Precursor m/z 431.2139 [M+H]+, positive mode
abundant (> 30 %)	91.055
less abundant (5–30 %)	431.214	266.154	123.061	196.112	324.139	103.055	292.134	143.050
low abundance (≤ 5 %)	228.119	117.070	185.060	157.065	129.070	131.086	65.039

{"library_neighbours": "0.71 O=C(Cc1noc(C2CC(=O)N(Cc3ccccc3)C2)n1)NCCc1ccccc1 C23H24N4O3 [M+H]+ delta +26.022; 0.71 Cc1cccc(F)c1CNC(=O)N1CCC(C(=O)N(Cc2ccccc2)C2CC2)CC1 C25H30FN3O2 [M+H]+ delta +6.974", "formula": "C27H27FN2O2", "name": "1-benzyl-N-[2-(4-fluorophenyl)ethyl]-6-oxo-2-phenylpiperidine-3-carboxamide", "smiles": "C(CNC(=O)C1CCC(=O)N(Cc2ccccc2)C1c1ccccc1)c1ccc(F)cc1", "instrument": "Bruker timsTOF Pro 2", "collision_energy": "stepped 20/40/60 eV", "ccs": "199.5"}
